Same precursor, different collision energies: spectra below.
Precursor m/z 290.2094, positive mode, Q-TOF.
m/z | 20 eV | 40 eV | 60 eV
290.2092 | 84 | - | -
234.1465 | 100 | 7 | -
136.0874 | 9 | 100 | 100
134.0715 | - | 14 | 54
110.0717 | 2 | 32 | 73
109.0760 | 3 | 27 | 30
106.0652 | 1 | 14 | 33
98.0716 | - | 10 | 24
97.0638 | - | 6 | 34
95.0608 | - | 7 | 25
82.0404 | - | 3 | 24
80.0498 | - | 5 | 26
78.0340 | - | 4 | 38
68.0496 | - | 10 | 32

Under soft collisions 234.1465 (C10H16N7+) leads; under hard collisions 136.0874 (C7H10N3+) leads.
{"adduct": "[M+H]+", "fragments": "234.1465 C10H16N7+; 136.0874 C7H10N3+; 134.0715 C7H8N3+; 110.0717 C5H8N3+; 109.0760 C6H9N2+; 98.0716 C4H8N3+; 97.0638 C4H7N3+; 95.0608 C5H7N2+", "formula": "C14H23N7", "smiles": "Cc1nc2n(n1)CC(NCc1cn(C(C)(C)C)nn1)CC2", "name": "N-[(1-tert-butyl-1H-1,2,3-triazol-4-yl)methyl]-2-methyl-5H,6H,7H,8H-[1,2,4]triazolo[1,5-a]pyridin-6-amine"}
